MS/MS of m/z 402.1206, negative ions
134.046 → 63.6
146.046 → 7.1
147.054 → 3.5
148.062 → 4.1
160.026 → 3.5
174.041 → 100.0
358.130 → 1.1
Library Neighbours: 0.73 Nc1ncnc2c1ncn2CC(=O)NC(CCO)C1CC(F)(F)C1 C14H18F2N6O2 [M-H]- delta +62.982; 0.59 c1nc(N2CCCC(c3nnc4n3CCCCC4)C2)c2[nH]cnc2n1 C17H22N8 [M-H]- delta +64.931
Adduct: [M-H]-
Neutral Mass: 403.1281
Formula: C21H17N5O4
Smiles: O=C(O)Cn1cnc2c(NC(=O)OC(c3ccccc3)c3ccccc3)ncnc21
Instrument: Orbitrap ID-X
Collision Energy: NCE 30%
